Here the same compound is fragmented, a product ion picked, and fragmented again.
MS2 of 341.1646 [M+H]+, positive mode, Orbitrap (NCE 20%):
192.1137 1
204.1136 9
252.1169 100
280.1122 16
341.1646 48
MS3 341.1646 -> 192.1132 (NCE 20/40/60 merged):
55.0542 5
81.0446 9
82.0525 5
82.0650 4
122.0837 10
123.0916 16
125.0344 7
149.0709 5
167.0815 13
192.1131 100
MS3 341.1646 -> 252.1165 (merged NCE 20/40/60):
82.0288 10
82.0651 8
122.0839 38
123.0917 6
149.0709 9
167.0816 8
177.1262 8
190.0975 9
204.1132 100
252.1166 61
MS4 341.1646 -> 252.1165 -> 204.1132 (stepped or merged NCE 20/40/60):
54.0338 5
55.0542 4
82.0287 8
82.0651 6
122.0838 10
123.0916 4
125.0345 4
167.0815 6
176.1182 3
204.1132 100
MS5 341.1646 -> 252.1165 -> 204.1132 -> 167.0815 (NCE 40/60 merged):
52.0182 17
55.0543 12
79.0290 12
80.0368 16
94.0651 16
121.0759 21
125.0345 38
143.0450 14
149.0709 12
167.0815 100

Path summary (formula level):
C15H25N4O3S+ -(C5H11NO2S)-> C10H14N3O+
C15H25N4O3S+ -(C3H7NO2)-> C12H18N3OS+ -(CH4S)-> C11H14N3O+
FORMULA: C15H24N4O3S
SMILES: CON(C)C(=O)C(CCSC)NC(=O)c1cnc2n1CCCC2
